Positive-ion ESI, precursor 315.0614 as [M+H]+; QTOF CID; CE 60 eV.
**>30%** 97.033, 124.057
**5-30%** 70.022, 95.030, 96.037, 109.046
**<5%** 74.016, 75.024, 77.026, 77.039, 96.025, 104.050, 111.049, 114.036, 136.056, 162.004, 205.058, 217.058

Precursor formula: C13H13F2N2O3S+
What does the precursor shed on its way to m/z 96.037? C7H8FN2O3S
Anyone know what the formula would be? C13H12F2N2O3S
Structure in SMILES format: O=S(=O)(c1cncc(F)c1)N(CCO)c1cccc(F)c1
